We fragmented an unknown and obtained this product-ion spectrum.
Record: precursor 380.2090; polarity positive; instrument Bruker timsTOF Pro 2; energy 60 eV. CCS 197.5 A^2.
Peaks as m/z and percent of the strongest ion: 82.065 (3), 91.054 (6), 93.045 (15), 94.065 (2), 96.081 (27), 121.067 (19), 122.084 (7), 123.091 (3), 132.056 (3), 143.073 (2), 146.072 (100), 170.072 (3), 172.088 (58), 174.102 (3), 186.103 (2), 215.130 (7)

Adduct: [M+H]+
Formula: C21H25N5O2
Smiles: COc1cccc(CNC(=O)CN2CCCC(c3nnc4ccccn34)C2)c1
